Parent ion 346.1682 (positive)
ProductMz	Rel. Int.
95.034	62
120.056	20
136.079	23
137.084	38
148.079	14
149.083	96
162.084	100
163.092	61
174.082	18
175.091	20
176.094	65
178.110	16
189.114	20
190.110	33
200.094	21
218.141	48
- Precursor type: [M+H]+
- Which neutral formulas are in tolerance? C14H29F2NO2S2 (+0.4 ppm), C14H21F2N5O3 (-0.9 ppm), C17H20FN5O2 (+2.4 ppm), C18H29Cl2NO (-4.9 ppm), C15H28N3O2PS (-8.9 ppm); 49 CHNOPSFCl formulas within 10 ppm
- Neutral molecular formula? C17H20FN5O2
- Assign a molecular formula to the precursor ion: C17H21FN5O2+
- Structural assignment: CC(C)c1cc(NCC(O)COc2cccc(F)c2)n2ncnc2n1
- MS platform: Bruker timsTOF Pro 2
- CE: 60 eV
- Collision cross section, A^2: 181.4
